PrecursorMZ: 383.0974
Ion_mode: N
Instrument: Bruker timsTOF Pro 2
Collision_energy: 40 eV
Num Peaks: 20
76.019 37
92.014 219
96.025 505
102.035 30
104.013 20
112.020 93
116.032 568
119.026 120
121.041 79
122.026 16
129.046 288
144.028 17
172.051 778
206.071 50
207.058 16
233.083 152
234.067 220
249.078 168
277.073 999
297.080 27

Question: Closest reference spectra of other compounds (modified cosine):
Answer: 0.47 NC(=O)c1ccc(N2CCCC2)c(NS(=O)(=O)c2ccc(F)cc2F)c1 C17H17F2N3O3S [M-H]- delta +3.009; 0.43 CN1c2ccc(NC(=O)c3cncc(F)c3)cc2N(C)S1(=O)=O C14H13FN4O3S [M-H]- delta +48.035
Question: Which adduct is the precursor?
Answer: [M+HCOO]-
Question: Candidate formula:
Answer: C15H13F3N4O2
Question: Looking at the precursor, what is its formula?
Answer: C16H14F3N4O4-
Question: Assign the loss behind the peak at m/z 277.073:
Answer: CH5F3O2
Question: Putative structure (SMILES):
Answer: NC(=O)C1CN(C(=O)c2cnc3ccccc3n2)CC1C(F)(F)F
